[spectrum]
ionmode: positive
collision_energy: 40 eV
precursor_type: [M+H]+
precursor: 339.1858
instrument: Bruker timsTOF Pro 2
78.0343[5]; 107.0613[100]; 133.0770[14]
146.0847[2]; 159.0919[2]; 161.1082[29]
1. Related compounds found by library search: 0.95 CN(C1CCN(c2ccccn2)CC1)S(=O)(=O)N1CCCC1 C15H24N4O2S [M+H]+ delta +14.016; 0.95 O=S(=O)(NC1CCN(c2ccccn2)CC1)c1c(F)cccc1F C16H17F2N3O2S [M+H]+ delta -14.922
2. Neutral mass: 338.1776
3. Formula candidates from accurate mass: C16H32ClO3P (+2.3 ppm), C16H26N4O2S (+2.6 ppm), C15H30O6S (+6.5 ppm), C13H22N8O3 (-8.8 ppm); 36 CHNOPSFCl formulas within 10 ppm
4. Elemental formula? C16H26N4O2S
5. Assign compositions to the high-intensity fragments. 161.1082 C10H13N2+, 133.0770 C8H9N2+, 107.0613 C6H7N2+, 78.0343 C5H4N+
6. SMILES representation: C1CC(N(C)S(=O)(=O)N2CCCCC2)CCN1c1ccccn1
